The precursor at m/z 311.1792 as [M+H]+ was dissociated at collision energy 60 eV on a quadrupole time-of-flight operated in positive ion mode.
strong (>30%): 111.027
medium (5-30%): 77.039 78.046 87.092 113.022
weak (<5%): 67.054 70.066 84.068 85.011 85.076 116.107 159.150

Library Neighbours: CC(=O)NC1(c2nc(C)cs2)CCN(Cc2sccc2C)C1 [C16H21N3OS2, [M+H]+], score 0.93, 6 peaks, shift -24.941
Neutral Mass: 310.1715
Candidate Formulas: C16H26N2O2S (+1.4 ppm), C13H27FN2O3S (-2.3 ppm), C21H23FO (-4.4 ppm), C18H24F2O2 (-8.1 ppm), C14H25F3N2S (+9.2 ppm); 25 CHNOPSFCl formulas within 10 ppm
Formula: C16H26N2O2S
Fragments: 111.027 C6H7S+; 87.092 C4H11N2+; 78.046 C6H6+; 67.054 C5H7+
Rdbe: 5
Smiles: CCC(CO)N1CCN(C(=O)CCc2ccc(C)s2)CC1
Name: 1-[4-(1-hydroxybutan-2-yl)piperazin-1-yl]-3-(5-methylthiophen-2-yl)propan-1-one
